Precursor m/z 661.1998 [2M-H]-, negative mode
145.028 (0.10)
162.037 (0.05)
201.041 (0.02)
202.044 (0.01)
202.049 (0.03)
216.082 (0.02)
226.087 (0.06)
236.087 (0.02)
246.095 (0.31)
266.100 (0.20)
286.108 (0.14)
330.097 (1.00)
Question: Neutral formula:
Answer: C15H16F3NO4
Question: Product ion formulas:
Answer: 266.100 C14H14F2NO2-; 226.087 C14H12NO2-
Question: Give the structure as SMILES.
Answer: O=C(O)CN(C(=O)c1cccc(C(F)(F)F)c1)C1CCOCC1
Question: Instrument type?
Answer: Bruker timsTOF Pro 2
Question: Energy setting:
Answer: 20/40/60 eV combined
Question: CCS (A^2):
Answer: 248.4
